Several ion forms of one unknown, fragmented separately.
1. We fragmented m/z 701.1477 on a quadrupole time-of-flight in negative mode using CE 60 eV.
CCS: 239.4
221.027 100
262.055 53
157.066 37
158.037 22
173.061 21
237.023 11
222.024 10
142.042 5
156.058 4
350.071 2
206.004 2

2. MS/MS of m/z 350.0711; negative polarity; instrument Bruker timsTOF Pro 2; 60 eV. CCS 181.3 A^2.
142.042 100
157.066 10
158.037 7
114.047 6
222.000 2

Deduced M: 351.0775 from 701.1477 as [2M-H]-, 351.0784 from 350.0711 as [M-H]-.
What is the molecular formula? C16H17NO6S. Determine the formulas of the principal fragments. from the [2M-H]- precursor, 262.055 C13H12NO3S-; 222.024 C10H8NO3S-; 221.027 C11H9O3S-; 157.066 C11H9O-; 156.058 C11H8O-. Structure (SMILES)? COc1ccc(S(=O)(=O)N2CCOCC2C(=O)O)c2ccccc12.
